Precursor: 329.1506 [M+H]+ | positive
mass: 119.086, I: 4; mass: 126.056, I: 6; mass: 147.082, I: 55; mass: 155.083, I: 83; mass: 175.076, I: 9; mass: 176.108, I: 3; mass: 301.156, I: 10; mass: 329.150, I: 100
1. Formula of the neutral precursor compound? C18H20N2O4
2. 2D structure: Cc1cc2c(cc1C)OC(C(=O)N1CC(c3cc(CO)on3)C1)C2
3. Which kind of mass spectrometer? Bruker timsTOF Pro 2
4. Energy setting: 20 eV
5. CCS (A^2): 185.0
